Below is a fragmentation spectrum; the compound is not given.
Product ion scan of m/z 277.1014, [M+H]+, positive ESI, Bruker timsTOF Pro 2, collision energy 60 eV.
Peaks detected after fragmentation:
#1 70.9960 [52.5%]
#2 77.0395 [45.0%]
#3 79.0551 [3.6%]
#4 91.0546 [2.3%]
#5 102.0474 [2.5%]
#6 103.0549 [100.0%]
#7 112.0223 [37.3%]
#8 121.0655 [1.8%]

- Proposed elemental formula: C14H16N2O2S
- Structure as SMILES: Cc1nc(CNC(C)(C(=O)O)c2ccccc2)cs1
